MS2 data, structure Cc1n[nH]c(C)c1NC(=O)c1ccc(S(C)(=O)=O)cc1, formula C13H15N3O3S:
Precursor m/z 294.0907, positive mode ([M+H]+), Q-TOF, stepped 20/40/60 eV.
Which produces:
High: [121.029 294.091 [C13H16N3O3S+]]
Mid: [76.030 [C6H4+] 93.033 95.060 [C5H7N2+] 104.026 [C5H2N3+] 183.011 [C8H7O3S+] 197.095 [C12H11N3+] 215.106 [C12H13N3O+]]
Low: [65.038 92.026 [C4H2N3+] 276.080 [C13H14N3O2S+]]
